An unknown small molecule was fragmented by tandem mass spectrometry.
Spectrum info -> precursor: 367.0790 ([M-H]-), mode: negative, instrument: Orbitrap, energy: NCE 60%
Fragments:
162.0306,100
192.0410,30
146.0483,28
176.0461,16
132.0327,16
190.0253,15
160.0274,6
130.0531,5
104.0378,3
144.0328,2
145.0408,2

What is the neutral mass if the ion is [M-H]-? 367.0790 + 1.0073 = 368.0863 Da.
Neutral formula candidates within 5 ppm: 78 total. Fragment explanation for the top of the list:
C13H16ClF3N4O3 -0.1 ppm, 100%
C11H13ClN10O3 +0.6 ppm, 100%
C16H12N6O5 -1.7 ppm, 100%
C11H12F4N6O4 +1.8 ppm, 100%
Tied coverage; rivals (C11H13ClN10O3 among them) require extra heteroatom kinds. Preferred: C16H12N6O5, -1.7 ppm, RDBE 14.
Annotated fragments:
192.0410 C8H6N3O3-, loss of C8H5N3O2
190.0253 C8H4N3O3-, loss of C8H7N3O2
176.0461 C8H6N3O2-, loss of C8H5N3O3
162.0306 C7H4N3O2-, loss of C9H7N3O3
130.0531 C8H6N2-, loss of C8H5N4O5
The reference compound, O=[N+]([O-])c1ccc2nc(COCc3nc4ccc([N+](=O)[O-])cc4[nH]3)[nH]c2c1, has the formula C16H12N6O5.
Name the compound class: Benzimidazoles
